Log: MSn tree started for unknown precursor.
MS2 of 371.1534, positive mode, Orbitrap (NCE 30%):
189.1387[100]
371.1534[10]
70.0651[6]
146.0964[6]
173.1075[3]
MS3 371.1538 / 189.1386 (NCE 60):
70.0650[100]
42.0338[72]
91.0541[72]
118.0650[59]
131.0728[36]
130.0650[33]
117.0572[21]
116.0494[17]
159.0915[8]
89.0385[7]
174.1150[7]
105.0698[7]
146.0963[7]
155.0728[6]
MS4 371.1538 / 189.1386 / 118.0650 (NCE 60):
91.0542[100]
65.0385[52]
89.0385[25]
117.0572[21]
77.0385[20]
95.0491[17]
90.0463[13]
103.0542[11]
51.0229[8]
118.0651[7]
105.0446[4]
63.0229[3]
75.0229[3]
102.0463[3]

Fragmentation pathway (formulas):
C19H23N4O2S+, minus C7H6N2O2S gives C12H17N2+, minus C4H9N gives C8H8N+
{"adduct": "[M+H]+", "formula": "C19H22N4O2S", "smiles": "Cc1ccccc1N1CCN(CC2=NS(=O)(=O)c3ccccc3N2)CC1"}
